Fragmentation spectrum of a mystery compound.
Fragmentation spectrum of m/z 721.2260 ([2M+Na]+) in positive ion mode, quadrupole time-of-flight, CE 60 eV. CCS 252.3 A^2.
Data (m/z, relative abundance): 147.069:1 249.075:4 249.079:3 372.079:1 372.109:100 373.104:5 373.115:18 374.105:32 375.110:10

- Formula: C17H20ClN3O3
- Any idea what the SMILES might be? c1c(Cl)cccc1CC(C)NC(=O)CNC(=O)NCc1ccco1
